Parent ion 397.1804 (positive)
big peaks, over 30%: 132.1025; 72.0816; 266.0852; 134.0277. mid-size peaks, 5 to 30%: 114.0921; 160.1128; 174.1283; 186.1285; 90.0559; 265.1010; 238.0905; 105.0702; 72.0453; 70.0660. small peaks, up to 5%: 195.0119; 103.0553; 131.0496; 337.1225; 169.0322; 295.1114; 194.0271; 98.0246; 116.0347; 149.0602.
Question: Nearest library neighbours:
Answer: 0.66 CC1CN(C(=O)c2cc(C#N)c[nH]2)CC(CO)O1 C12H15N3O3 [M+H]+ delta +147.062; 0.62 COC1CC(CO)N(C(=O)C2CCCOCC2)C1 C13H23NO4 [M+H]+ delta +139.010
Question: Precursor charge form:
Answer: [M+H]+
Question: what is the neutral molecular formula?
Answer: C19H28N2O5S
Question: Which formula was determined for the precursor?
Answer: C19H29N2O5S+
Question: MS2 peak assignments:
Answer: 266.0852 C13H16NO3S+, 132.1025 C6H14NO2+, 72.0816 C4H10N+
Question: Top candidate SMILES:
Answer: CC(C)N(CCC(=O)O)C(=O)CCc1ccc(S(=O)(=O)N2CCCC2)cc1
Question: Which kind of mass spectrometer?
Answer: Bruker timsTOF Pro 2
Question: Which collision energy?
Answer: 40 eV
Question: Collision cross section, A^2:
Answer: 182.5
